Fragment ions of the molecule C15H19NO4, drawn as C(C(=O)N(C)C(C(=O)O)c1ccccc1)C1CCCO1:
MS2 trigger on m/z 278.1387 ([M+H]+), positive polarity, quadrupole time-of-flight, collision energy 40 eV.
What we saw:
peakList = {
    71.050: (32, "C4H7O+"),
    77.039: (9, "C6H5+"),
    79.055: (35, "C6H7+"),
    107.049: (58, "C7H7O+"),
    120.081: (64, "C8H10N+"),
    135.045: (100, "C8H7O2+"),
    144.102: (3, "C7H14NO2+"),
    166.087: (10, "C9H12NO2+")
}
CCS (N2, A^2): 162.9
